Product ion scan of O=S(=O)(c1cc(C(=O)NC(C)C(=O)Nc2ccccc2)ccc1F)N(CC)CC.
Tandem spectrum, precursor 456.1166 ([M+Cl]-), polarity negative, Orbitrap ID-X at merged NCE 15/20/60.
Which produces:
420.140:100 92.050:46 136.044:13 191.039:11 456.117:10 41.998:9 64.970:8 189.067:6 147.049:5 161.072:4 211.983:4 63.962:4
